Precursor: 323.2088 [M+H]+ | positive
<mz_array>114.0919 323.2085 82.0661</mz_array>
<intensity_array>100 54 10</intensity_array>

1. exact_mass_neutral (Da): 322.2005
2. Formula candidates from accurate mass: C16H26N4O3 (+3.2 ppm), C14H23FN8 (-4.5 ppm), C15H30O7 (+7.4 ppm), C9H23FN10O2 (+8.0 ppm), C11H24F2N8O (-8.0 ppm); 17 CHNOPSFCl formulas within 10 ppm
3. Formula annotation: C16H26N4O3
4. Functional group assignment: amide, methoxy, tertiary amine, piperazine, pyrrolidine
5. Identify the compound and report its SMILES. COC1CC(C(=O)N2CCN(Cc3cc(C)no3)CC2)N(C)C1
6. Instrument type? Bruker timsTOF Pro 2
7. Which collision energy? 20 eV
